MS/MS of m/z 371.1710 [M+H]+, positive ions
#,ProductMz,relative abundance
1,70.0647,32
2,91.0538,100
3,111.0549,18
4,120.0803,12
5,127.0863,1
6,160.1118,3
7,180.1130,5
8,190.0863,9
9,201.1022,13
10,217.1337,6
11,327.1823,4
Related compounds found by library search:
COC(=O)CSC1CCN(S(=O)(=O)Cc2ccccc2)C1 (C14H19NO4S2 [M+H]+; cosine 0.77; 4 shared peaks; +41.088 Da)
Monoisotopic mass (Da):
370.1641
Elemental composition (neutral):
C19H22N4O4
Assign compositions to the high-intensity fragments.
111.0549 C5H7N2O+, 91.0538 C7H7+, 70.0647 C4H8N+
Structure, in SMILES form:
Cc1nccc(OC2CCN(C(=O)CNC(=O)OCc3ccccc3)C2)n1
Which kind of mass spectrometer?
Orbitrap ID-X
Which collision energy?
30% (normalized)
